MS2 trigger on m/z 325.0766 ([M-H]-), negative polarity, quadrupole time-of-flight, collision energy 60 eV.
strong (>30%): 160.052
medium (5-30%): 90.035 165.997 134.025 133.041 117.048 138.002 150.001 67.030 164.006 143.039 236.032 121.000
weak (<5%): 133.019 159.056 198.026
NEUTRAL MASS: 326.0837
PRECURSOR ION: C16H13N4O2S-
FRAGMENTS: 198.026 C11H6N2S-; 165.997 C7H4NO2S-; 150.001 C7H4NOS-; 138.002 C6H4NOS-; 121.000 C6H3NS-; 90.035 C6H4N-; 67.030 C3H3N2-
FORMULA: C16H14N4O2S
RDBE: 12
GROUPS: amide, benzene ring, pyridine, pyrazole
SMILES: CS(=O)c1ccccc1NC(=O)c1cc(-n2cccn2)ccn1
